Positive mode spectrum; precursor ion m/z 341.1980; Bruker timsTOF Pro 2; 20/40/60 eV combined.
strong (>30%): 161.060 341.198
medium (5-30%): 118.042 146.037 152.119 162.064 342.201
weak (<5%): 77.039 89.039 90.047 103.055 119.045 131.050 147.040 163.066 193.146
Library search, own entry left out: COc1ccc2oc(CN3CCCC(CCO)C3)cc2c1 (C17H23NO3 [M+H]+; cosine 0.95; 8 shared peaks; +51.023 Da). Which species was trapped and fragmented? [M+H]+. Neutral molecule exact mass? 340.1899. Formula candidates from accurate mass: C19H24N4O2 (+2.3 ppm), C16H25F5N2 (-9.0 ppm), C24H24N2 (-9.5 ppm); 37 CHNOPSFCl formulas within 10 ppm. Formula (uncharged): C19H24N4O2. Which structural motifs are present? methoxy, secondary amine, benzene ring, furan. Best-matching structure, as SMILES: C1CCc2nnc(CCNCc3cc4cccc(OC)c4o3)n2CC1. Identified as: [(7-methoxy-1-benzofuran-2-yl)methyl](2-{5H,6H,7H,8H,9H-[1,2,4]triazolo[4,3-a]azepin-3-yl}ethyl)amine.
